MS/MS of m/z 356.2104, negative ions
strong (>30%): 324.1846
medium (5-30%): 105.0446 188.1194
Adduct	[M-H]-
Formula	C19H27N5O2
Precursor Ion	C19H26N5O2-
Fragments	324.1846 C18H22N5O-, 188.1194 C11H14N3-, 105.0446 C6H5N2-
Smiles	CCCN(CC)c1ccc(C(=O)N2CC(OC)CC2c2ncc[nH]2)cn1
Instrument	Bruker timsTOF Pro 2
Collision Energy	20/40/60 eV combined
Ccs	197.2
